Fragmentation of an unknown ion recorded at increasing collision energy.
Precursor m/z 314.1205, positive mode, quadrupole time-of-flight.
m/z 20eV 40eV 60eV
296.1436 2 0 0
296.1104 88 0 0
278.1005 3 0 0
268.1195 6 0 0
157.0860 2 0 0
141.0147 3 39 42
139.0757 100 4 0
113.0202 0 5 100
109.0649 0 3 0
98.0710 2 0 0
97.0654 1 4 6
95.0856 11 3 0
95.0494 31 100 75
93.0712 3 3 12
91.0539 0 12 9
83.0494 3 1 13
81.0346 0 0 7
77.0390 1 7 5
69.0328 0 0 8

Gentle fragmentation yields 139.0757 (C8H11O2+) as the main ion, while stronger fragmentation makes 113.0202 (C6H3F2+) the main ion.
- Identify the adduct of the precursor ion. [M+H]+
- MolecularFormula: C15H17F2NO4
- Which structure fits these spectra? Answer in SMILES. C1COCCC1C(CNC(=O)c1cc(F)cc(F)c1)C(=O)O
